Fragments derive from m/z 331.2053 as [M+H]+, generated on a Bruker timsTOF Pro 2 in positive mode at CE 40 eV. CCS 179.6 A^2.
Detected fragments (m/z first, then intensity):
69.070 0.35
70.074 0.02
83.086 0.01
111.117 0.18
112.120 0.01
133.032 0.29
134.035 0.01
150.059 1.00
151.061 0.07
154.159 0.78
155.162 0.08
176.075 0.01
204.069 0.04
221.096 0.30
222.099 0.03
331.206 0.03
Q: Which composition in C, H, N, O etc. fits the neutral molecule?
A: C16H30N2O3S
Q: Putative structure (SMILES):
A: CC(NC1CC(C)(C)CC1C)C(=O)NCC1CCS(=O)(=O)C1
